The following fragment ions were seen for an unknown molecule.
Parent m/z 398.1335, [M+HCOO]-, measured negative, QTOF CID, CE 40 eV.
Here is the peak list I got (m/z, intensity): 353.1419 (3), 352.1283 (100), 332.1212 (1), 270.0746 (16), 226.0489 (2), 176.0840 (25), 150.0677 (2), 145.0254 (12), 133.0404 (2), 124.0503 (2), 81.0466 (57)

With [M+HCOO]- as the ion type, we get M = 398.1335 - 44.9982 = 353.1353.
Elemental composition C17H18F3N3O2 (+0.5 ppm, RDBE 9), picked from 66 formulas within 10 ppm.
Fragment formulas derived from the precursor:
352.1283 C17H17F3N3O2-, loss of formic acid from the adduct (CH2O2)
270.0746 C13H11F3NO2-, loss of C5H8N2O2
Substructures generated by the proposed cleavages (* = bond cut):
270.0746 *C(=O)NC1(c2cccc(C(F)(F)F)c2)CCOCC1
Confirmed: Cn1cc(C(=O)NC2(c3cccc(C(F)(F)F)c3)CCOCC2)cn1 (C17H18F3N3O2).
